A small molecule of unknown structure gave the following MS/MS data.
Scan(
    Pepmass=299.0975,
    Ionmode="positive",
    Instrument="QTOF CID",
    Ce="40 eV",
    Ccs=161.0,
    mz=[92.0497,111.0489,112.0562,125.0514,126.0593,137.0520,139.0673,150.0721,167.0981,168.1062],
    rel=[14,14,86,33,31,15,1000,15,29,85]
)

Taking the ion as [M+H]+, the neutral mass is 299.0975 - 1.0073 = 298.0902 Da.
Mass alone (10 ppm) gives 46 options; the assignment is C12H15FN4O2S, error +0.8 ppm, RDBE 7.
Which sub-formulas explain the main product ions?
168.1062 C9H13FN2+, loss of C3H3N2O2S
139.0673 C7H8FN2+, loss of C5H8N2O2S
125.0514 C6H6FN2+, loss of C6H10N2O2S
112.0562 C6H7FN+, loss of C6H9N3O2S
Matched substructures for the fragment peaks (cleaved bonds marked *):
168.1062 *Nc1c(F)cccc1NCCC
139.0673 *CNc1cccc(F)c1N*
125.0514 *Nc1cccc(F)c1N*
Correct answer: CCCNc1cccc(F)c1NS(=O)(=O)c1c[nH]cn1 with formula C12H15FN4O2S
